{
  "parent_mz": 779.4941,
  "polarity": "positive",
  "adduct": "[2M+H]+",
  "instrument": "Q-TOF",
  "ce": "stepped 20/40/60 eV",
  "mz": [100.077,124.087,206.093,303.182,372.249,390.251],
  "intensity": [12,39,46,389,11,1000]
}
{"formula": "C20H31N5O3", "smiles": "CN1C(=O)CC(C(=O)N2CCC(C)(N3CCOCC3)CC2)C1c1nccn1C"}
